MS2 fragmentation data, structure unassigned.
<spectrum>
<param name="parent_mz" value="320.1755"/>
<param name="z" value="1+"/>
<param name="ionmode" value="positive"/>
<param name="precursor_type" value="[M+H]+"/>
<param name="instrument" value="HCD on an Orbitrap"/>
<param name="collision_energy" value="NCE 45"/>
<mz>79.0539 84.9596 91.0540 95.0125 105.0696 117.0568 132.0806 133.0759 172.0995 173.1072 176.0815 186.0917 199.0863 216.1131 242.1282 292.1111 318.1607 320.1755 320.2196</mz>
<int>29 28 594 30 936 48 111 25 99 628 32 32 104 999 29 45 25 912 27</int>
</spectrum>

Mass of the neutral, [M+H]+ basis: 320.1755 - 1.0073 = 319.1682 Da
Candidate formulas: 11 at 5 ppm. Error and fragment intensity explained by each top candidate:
C10H19F2N9O +0.5 ppm, 96%
C20H21N3O -0.7 ppm, 97%
C17H22FN3O2 -4.3 ppm, 98%
Tied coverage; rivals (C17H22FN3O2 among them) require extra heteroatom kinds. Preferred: C20H21N3O, -0.7 ppm, RDBE 12.
Breaking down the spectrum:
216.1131 C12H14N3O+, loss of C8H8
199.0863 C12H11N2O+, loss of C8H11N
173.1072 C11H13N2+, loss of C9H9NO
172.0995 C11H12N2+, loss of C9H10NO
132.0806 C9H10N+, loss of C11H12N2O
117.0568 C8H7N+, loss of C12H15N2O
105.0696 C8H9+, loss of C12H13N3O
91.0540 C7H7+, loss of C13H15N3O; benzyl/tropylium
Likely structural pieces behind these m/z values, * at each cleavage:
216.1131 *NC(=O)c1ccc(-n2nc(C)cc2C)cc1
199.0863 *C(=O)c1ccc(-n2nc(C)cc2C)cc1
173.1072 *c1ccc(-n2nc(C)cc2C)cc1
172.0995 *c1ccc(-n2nc(C)cc2C)cc1
Best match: 4-(3,5-dimethylpyrazol-1-yl)-N-(1-phenylethyl)benzamide (C20H21N3O), SMILES Cc1cc(C)n(-c2ccc(C(=O)NC(C)c3ccccc3)cc2)n1
